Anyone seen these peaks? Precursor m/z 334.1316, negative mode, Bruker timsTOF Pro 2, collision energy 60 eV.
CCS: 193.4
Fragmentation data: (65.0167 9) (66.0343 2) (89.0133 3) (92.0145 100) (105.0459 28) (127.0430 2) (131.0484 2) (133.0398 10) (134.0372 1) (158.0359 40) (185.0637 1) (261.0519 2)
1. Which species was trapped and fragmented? [M-H]-
2. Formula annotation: C18H17N5O2
3. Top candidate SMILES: CC(C)n1cc2ccc(NC(=O)c3cc(-c4ccco4)[nH]n3)cc2n1
4. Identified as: 5-(furan-2-yl)-N-[2-(propan-2-yl)-2H-indazol-6-yl]-1H-pyrazole-3-carboxamide
